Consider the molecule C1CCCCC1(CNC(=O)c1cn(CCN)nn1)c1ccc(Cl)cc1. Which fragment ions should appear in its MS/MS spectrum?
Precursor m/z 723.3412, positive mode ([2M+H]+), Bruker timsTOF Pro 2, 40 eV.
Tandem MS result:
85.077[21], 111.056[889], 125.016[33], 156.089[201], 207.094[69], 319.132[62], 362.174[999]
CCS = 259.8
